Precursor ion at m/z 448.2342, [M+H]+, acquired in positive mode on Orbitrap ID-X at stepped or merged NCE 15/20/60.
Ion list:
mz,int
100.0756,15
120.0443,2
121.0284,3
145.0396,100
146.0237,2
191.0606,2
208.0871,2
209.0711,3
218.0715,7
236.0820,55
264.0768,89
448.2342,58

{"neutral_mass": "447.2270", "formula": "C25H29N5O3", "smiles": "O=C(Nc1cccc(C(=O)N2CCCC(CN3CCOCC3)C2)c1)c1ccc2nc[nH]c2c1"}
